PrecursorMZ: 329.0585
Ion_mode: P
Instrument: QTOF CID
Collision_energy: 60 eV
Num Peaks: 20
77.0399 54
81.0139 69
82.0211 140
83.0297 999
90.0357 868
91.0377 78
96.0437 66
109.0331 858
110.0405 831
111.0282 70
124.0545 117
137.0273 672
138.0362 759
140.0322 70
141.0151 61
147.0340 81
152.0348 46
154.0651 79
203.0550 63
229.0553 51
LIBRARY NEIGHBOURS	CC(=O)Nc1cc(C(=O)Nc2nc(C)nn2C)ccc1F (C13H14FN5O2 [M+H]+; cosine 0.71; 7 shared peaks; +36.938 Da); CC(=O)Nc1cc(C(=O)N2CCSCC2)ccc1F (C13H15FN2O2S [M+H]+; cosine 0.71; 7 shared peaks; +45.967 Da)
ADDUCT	[M+H]+
CANDIDATE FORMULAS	C11H12F4N2O3S (+2.3 ppm), C9H17F4O4PS (-2.8 ppm), C16H15ClF2OS (+3.7 ppm); 103 CHNOPSFCl formulas within 10 ppm
FORMULA	C11H12F4N2O3S
FRAGMENTS	147.0340 C8H4FN2+, 124.0545 C7H7FN+, 110.0405 C6H5FN+
SMILES	CN(CC(F)(F)F)C(=O)c1ccc(F)c(NS(C)(=O)=O)c1
